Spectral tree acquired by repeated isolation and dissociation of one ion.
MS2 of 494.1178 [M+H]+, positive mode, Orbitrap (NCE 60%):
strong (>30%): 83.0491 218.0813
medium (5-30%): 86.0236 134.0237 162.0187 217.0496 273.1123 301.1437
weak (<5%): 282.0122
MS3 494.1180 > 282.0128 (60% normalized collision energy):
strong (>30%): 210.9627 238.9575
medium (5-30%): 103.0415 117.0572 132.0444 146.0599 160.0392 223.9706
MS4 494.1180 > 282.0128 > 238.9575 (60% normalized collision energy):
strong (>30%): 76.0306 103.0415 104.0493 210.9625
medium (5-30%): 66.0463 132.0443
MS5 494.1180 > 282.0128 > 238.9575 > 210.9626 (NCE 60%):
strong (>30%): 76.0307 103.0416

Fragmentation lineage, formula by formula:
C23H29BrNO6+ -(C11H16O4)-> C12H13BrNO2+ -(C3H7)-> C9H6BrNO2+ -(CO)-> C8H6BrNO+
Formula	C23H28BrNO6
Smiles	c1(C2C(C(=O)OCC)=C(N)OC3=C2C(=O)CC(C)(C)C3)cc(Br)c(OC)c(OCC)c1
